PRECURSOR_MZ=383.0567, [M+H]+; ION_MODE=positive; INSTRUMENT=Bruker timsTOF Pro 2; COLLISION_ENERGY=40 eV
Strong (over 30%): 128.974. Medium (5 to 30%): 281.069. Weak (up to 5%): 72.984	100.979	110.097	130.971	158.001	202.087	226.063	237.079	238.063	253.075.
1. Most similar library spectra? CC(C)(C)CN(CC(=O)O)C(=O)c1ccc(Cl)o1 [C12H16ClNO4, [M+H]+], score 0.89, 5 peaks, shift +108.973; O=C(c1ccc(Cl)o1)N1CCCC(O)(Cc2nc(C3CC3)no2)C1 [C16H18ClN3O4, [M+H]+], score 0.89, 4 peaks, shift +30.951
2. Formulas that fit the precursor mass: C17H16Cl2N2O4 (+1.9 ppm), C12H9F2N8O3P (-2.4 ppm), C19H7ClN8 (+3.2 ppm), C18H19ClO3S2 (+7.9 ppm), C10H15FN6O5S2 (-9.2 ppm); 202 CHNOPSFCl formulas within 10 ppm
3. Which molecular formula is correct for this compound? C17H16Cl2N2O4
4. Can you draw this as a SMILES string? O=C(c1ccc(Cl)o1)N1CC2CCCN(C(=O)c3ccc(Cl)o3)C2C1
